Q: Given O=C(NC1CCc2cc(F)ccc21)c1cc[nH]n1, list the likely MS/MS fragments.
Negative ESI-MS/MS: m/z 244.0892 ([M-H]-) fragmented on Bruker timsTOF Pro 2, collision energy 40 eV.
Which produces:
```
67.0309(869)
92.0264(58)
95.0306(1000)
110.0361(169)
133.0464(899)
148.0590(59)
176.0532(48)
```
CCS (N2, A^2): 159.2
